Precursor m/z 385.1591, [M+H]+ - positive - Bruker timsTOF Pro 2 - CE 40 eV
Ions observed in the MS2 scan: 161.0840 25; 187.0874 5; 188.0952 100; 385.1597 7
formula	C21H24N2O3S
smiles	CCc1cc(=O)c2cc(NS(=O)(=O)c3ccc(CC(C)C)cc3)ccc2[nH]1
